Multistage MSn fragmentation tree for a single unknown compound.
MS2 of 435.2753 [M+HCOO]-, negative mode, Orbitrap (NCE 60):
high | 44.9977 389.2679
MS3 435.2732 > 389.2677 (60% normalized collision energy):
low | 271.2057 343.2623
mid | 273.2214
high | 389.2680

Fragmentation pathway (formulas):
C25H39O6- -(CH2O2)-> C24H37O4-
FORMULA	C24H38O4
NAME	3a,7k-chenodeoxy-cholic-acid
SMILES	CC(CCC(=O)O)C1CCC2C3C(=O)CC4CC(O)CCC4(C)C3CCC12C
